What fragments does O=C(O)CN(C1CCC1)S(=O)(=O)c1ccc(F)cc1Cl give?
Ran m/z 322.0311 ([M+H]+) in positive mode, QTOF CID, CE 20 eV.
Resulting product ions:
strong (>30%): 221.9794 [C7H6ClFNO2S+]
medium (5-30%): 192.9527 [C6H3ClFO2S+] 267.9844 [C8H8ClFNO4S+]
